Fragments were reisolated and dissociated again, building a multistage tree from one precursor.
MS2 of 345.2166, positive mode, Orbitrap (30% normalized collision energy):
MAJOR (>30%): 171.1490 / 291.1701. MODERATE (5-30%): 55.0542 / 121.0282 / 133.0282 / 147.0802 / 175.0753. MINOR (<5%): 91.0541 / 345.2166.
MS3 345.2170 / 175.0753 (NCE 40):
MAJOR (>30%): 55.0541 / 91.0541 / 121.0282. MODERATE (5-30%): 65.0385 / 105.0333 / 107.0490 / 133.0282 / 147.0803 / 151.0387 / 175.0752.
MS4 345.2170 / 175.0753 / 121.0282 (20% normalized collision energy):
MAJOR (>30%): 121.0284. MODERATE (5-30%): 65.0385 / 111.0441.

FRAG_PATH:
C20H29N2O3+, minus C9H18N2O gives C11H11O2+, minus C4H6 gives C7H5O2+
1. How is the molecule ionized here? [M+H]+
2. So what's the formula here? C20H28N2O3
3. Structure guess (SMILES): O=C(c1ccccc1OCC1CC1)N1CCN(C2CCOCC2)CC1
4. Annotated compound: 1-[2-(cyclopropylmethoxy)benzoyl]-4-(oxan-4-yl)piperazine
